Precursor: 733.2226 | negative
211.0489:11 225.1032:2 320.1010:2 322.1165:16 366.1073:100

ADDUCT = [2M-H]-
NEUTRAL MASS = 367.1144
FORMULA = C17H16F3N3O3
SMILES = O=C(O)C1CCCCN1C(=O)c1ccc(-n2ccc(C(F)(F)F)n2)cc1
INSTRUMENT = Bruker timsTOF Pro 2
COLLISION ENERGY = 40 eV
CCS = 259.5
